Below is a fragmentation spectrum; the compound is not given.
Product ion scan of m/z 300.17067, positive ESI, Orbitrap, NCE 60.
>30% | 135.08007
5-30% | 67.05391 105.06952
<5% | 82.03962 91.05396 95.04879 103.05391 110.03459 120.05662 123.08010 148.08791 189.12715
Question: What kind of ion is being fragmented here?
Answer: [M+H]+
Question: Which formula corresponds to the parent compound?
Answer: C17H21N3O2
Question: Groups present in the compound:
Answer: amide; methoxy; benzene ring; pyrazole
Question: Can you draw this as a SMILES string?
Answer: COc1cc(C2(C(=O)Nc3cn[nH]c3)CCCC2)ccc1C
